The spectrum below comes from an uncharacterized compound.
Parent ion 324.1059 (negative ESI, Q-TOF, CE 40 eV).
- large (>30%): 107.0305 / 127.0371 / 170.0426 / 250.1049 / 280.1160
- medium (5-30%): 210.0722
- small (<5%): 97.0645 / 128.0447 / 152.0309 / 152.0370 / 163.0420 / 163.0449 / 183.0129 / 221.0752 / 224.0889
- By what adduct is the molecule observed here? [M-H]-
- Calc. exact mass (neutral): 325.1126
- Formula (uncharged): C16H17F2NO4
- Propose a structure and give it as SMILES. O=C(c1ccc(C(F)F)cc1)N1CC2COCCC2(C(=O)O)C1
